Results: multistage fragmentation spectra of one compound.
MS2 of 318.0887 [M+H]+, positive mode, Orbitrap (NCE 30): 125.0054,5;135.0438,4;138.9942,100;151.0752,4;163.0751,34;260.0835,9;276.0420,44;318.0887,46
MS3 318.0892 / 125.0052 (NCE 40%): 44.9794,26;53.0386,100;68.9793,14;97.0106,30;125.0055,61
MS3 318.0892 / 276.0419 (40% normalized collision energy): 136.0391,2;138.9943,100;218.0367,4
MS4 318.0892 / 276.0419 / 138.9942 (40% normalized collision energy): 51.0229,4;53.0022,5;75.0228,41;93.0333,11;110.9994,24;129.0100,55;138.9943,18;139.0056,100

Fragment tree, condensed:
C17H17ClNO3+, minus C3H6 gives C14H11ClNO3+, minus C7H7NO2 gives C7H4ClO+
1. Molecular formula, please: C17H16ClNO3
2. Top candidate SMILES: CCCc1cc2c(cc1NC(=O)c1ccccc1Cl)OCO2
